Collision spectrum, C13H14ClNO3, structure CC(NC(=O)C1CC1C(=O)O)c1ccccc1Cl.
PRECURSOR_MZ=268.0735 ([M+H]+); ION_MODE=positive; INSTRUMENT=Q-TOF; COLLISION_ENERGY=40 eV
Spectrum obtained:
strong (>30%): 103.0549 139.0313
medium (5-30%): 77.0393 112.0399 113.0238
weak (<5%): 84.0447
Collision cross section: 160.3
